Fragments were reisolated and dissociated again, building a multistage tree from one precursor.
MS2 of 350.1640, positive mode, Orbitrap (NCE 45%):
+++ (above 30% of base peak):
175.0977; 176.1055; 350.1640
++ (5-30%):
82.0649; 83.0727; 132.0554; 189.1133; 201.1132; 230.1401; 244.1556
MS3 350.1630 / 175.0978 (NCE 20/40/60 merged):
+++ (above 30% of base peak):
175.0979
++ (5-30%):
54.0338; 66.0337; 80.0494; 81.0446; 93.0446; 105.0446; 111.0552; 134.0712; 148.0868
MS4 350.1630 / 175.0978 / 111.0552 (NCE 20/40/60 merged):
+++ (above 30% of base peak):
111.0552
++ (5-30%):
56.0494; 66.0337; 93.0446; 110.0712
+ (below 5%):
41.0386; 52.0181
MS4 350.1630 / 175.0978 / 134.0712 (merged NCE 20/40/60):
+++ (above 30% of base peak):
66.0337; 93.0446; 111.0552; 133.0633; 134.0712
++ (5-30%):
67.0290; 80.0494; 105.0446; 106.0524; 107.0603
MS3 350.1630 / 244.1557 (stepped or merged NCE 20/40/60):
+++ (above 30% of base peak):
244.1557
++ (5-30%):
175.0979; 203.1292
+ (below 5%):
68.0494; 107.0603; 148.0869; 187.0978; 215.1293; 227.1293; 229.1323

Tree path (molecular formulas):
C16H24N5O2S+, minus C7H13NO2S gives C9H11N4+, minus C2H3N gives C7H8N3+
C16H24N5O2S+, minus C3H6O2S gives C13H18N5+
The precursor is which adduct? [M+H]+
Candidate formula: C16H23N5O2S
Best-matching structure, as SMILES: Cc1cc(N2CCC(N(C)S(=O)(=O)C3CC3)C2)n2nc(C)cc2n1
